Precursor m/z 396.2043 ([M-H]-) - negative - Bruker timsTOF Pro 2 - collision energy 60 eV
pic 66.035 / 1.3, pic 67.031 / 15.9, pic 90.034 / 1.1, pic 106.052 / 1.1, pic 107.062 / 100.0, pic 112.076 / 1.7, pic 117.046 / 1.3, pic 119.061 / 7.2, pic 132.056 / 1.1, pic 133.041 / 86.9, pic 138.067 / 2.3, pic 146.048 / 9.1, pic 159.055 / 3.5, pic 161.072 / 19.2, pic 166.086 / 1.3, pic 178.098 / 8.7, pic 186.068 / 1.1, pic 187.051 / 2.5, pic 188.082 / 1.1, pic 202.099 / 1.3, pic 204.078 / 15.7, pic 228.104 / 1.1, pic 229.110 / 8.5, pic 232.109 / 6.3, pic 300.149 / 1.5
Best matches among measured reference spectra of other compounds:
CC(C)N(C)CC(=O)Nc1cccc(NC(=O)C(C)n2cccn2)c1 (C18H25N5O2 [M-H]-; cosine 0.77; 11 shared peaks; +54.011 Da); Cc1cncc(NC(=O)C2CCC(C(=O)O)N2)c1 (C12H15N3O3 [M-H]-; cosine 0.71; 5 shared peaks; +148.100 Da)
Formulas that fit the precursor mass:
C21H27N5O3 (+0.5 ppm), C18H36FNO3S2 (-1.2 ppm), C16H27F4N5O2 (+3.7 ppm); 56 CHNOPSFCl formulas within 10 ppm
Molecular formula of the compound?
C21H27N5O3
Candidate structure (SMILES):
C(C)(C(=O)Nc1cccc(NC(=O)C(C)NC(=O)C2CCCC2)c1)n1cccn1
Title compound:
2-(cyclopentylformamido)-N-{3-[2-(1H-pyrazol-1-yl)propanamido]phenyl}propanamide
